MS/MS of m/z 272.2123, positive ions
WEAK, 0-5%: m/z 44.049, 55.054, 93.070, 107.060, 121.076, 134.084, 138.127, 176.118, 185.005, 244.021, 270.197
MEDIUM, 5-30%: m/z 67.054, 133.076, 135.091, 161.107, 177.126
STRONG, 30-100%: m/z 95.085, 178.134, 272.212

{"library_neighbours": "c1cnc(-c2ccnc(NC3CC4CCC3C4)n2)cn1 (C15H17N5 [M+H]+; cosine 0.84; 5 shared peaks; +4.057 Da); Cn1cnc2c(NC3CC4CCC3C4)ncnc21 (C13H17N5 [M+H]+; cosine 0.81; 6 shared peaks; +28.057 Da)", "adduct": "[M+H]+", "formula": "C17H25N3", "fragments": "178.134 C10H16N3+; 177.126 C10H15N3+; 135.091 C8H11N2+; 95.085 C7H11+; 67.054 C5H7+", "smiles": "Nc1ccc(N2CCN(C3CC4CCC3C4)CC2)cc1", "instrument": "Orbitrap ID-X", "collision_energy": "NCE 45"}
